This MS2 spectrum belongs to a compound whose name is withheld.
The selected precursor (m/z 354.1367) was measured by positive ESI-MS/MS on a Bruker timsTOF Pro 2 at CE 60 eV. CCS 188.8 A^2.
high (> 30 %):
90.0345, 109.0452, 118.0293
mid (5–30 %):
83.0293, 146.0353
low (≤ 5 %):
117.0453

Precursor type [M+H]+; M(neutral) = 354.1367 - 1.0073 = 353.1294 Da.
Accurate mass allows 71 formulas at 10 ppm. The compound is C18H16FN5O2 (+1.8 ppm, 13 rings plus double bonds).
Fragment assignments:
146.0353 C7H4N3O+, loss of C11H13FN2O
109.0452 C7H6F+, loss of C11H11N5O2; fluorobenzyl
Parts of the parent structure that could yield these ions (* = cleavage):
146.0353 *C(=O)c1ccc2[nH]nnc2c1
109.0452 *Cc1ccc(F)cc1
Match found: C18H16FN5O2 / O=C(NC1CCN(Cc2ccc(F)cc2)C1=O)c1ccc2[nH]nnc2c1
